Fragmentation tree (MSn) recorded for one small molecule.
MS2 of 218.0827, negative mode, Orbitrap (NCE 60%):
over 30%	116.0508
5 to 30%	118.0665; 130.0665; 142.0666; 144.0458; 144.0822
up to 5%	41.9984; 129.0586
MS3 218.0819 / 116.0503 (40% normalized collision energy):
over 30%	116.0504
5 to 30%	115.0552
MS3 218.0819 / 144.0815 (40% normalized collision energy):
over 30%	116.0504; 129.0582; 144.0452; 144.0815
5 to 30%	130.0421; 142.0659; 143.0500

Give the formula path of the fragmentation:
C12H12NO3-, minus C4H6O3 gives C8H6N-
C12H12NO3-, minus C2H2O3 gives C10H10N-
ADDUCT: [M-H]-
FORMULA: C12H13NO3
SMILES: C(C(=O)O)N1C(=O)CCCc2ccccc21
